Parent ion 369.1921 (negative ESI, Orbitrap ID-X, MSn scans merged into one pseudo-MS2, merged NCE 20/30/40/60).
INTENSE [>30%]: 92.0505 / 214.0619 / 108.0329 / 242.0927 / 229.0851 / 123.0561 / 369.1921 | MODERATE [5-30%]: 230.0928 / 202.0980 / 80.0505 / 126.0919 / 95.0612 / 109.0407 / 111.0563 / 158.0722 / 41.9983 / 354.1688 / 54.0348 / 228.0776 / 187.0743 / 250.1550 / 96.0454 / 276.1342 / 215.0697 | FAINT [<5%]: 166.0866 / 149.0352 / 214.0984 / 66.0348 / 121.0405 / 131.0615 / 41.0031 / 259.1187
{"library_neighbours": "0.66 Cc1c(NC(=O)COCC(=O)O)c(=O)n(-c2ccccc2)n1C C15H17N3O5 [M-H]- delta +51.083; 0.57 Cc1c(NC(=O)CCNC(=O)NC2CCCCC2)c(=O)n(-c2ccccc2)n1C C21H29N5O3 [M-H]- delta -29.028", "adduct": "[M-H]-", "formula": "C20H26N4O3", "fragments": "242.0927 C13H12N3O2-, 230.0928 C12H12N3O2-, 214.0619 C11H8N3O2-, 202.0980 C11H12N3O-, 123.0561 C6H7N2O-, 108.0329 C5H4N2O-, 92.0505 C6H6N-, 80.0505 C5H6N-", "smiles": "Cc1c(NC(=O)CNC(=O)C2CCCCC2)c(=O)n(-c2ccccc2)n1C"}
